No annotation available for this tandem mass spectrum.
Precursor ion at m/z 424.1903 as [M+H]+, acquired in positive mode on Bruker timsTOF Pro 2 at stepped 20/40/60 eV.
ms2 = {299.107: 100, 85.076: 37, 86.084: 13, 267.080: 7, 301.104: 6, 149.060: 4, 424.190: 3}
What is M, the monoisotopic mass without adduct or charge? 423.1828. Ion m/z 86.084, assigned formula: C4H10N2+. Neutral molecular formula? C20H29N3O5S. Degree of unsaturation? 8. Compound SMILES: N1(C(=O)NC2CCCCC2)CCN(S(=O)(=O)c2cc(C(=O)OC)ccc2C)CC1. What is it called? methyl 3-{[4-(cyclohexylcarbamoyl)piperazin-1-yl]sulfonyl}-4-methylbenzoate.
